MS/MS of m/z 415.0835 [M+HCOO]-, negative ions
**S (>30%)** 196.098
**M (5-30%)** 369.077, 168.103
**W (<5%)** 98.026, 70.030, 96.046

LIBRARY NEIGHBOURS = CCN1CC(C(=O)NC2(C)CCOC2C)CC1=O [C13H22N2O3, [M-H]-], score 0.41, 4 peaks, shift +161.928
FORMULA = C17H20Cl2N2O3
SMILES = CC(NC(=O)C1CC(=O)N(c2cc(Cl)cc(Cl)c2)C1)C1CCCO1
NAME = 1-(3,5-dichlorophenyl)-5-oxo-N-[1-(oxolan-2-yl)ethyl]pyrrolidine-3-carboxamide
INSTRUMENT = Bruker timsTOF Pro 2
COLLISION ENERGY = stepped 20/40/60 eV
CCS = 198.5
